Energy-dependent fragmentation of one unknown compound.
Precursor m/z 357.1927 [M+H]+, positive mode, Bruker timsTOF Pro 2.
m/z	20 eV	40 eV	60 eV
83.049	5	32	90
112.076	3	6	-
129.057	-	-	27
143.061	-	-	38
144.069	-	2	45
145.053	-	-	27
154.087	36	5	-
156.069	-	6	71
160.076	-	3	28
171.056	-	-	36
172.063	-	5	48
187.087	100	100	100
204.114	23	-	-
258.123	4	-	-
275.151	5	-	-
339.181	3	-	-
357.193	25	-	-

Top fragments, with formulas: 204.114 C11H14N3O+; 187.087 C11H11N2O+; 172.063 C10H8N2O+; 171.056 C10H7N2O+; 156.069 C10H8N2+; 154.087 C8H12NO2+; 145.053 C7H5N4+; 144.069 C9H8N2+
Which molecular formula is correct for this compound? C19H24N4O3
Which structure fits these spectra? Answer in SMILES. COc1ccc(-n2ccc(CNC(=O)CCNC(=O)C3CC3C)n2)cc1
